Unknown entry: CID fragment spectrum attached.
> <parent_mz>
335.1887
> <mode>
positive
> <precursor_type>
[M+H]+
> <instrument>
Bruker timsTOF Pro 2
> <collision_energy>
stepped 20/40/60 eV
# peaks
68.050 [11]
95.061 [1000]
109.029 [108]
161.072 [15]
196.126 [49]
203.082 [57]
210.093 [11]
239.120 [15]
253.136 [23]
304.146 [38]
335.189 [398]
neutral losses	CH5N (methylamine) to 304.146
formula	C17H23FN4O2
smiles	Cc1occc1C(=O)N(C)CC1CC(F)CN1Cc1ccnn1C
